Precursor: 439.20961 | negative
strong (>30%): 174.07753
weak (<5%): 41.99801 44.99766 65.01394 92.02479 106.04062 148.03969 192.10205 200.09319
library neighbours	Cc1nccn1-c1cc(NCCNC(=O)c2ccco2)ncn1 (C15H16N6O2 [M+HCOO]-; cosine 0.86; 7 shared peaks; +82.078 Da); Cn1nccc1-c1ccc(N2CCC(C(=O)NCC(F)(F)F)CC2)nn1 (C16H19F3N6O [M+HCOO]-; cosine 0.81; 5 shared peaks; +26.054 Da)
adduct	[M+HCOO]-
formula	C21H26N6O2
smiles	CCCCOc1ccc(C(=O)NCCNc2cc(-n3ccnc3C)ncn2)cc1
instrument	Orbitrap ID-X
collision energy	NCE 60%
